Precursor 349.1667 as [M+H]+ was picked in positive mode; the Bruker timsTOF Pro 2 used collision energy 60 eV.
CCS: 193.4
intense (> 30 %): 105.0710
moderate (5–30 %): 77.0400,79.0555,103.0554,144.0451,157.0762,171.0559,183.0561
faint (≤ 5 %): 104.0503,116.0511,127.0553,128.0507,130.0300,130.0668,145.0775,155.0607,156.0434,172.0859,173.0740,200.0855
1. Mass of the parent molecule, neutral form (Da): 348.1586
2. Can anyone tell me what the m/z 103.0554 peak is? C8H7+
3. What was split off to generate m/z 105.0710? C12H12N4O2
4. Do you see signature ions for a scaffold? 77.0400 = phenyl
5. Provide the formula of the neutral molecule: C20H20N4O2
6. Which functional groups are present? amide, benzene ring, pyrazole
7. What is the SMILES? CC(NC(=O)Cn1cc(C(N)=O)c(-c2ccccc2)n1)c1ccccc1
